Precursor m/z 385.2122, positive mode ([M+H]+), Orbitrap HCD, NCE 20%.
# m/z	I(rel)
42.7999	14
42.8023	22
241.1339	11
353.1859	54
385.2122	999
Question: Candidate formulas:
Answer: C22H28N2O4 (0.0 ppm), C14H32N4O6S (+1.7 ppm), C17H29ClN6O2 (+2.3 ppm), C17H31F3N2O2S (-2.4 ppm), C12H29FN8O3S (-4.7 ppm); 32 CHNOPSFCl formulas within 5 ppm
Question: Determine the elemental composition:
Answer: C22H28N2O4
Question: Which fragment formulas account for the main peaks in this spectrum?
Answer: 353.1859 C21H25N2O3+
Question: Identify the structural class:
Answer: Indolizidines
Question: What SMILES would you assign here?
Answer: CCC1CN2CCC3(C(=O)Nc4ccccc43)C2CC1C(=COC)C(=O)OC
